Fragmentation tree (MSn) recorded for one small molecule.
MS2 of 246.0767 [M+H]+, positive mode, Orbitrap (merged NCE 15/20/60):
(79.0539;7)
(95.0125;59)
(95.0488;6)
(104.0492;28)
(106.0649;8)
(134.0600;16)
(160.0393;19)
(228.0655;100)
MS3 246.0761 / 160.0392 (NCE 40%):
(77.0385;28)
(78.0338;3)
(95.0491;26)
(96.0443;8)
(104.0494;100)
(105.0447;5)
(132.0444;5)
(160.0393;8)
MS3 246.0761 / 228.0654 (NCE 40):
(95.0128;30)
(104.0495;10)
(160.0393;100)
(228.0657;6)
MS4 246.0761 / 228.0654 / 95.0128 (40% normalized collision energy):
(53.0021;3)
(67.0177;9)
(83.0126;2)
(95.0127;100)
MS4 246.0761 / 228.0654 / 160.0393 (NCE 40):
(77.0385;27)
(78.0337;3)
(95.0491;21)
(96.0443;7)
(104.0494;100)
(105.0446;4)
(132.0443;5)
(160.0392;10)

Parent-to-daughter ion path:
C13H12NO4+, minus C4H6O2 gives C9H6NO2+
C13H12NO4+, minus H2O gives C13H10NO3+, minus C8H7NO gives C5H3O2+
C13H12NO4+, minus H2O gives C13H10NO3+, minus C4H4O gives C9H6NO2+
Question: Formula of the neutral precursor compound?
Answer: C13H11NO4
Question: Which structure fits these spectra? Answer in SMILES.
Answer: Cc1cccc(C(=O)O)c1NC(=O)c1ccco1
